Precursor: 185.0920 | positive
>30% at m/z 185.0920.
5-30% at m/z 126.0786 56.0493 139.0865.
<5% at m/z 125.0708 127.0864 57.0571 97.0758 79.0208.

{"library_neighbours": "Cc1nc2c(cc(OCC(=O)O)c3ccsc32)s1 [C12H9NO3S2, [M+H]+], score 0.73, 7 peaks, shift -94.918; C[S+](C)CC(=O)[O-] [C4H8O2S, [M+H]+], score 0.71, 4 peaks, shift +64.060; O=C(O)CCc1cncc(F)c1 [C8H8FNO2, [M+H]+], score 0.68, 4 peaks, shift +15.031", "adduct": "[M+H]+", "formula": "C8H12N2O3", "groups": "carboxylic acid, pyrazole", "smiles": "Cc1nn(C)c(C)c1OCC(=O)O", "instrument": "Orbitrap ID-X", "collision_energy": "NCE 20"}
